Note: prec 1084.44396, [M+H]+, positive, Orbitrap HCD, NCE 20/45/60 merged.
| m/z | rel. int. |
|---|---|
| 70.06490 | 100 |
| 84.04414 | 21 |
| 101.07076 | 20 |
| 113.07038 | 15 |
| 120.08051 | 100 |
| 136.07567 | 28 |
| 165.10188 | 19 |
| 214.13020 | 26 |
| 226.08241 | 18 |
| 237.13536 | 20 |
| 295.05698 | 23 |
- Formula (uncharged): C46H65N15O12S2
- What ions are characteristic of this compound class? 136.07567 = tyrosine immonium; 120.08051 = phenylalanine immonium; 70.06490 = pyrrolinium (proline/pyrrolidine immonium)
- Structure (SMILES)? NC(=O)CCC1NC(=O)C(Cc2ccccc2)NC(=O)C(Cc2ccc(O)cc2)NC(=O)C(N)CSSCC(C(=O)N2CCCC2C(=O)NC(CCCN=C(N)N)C(=O)NCC(N)=O)NC(=O)C(CC(N)=O)NC1=O
- Which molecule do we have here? Argipressin
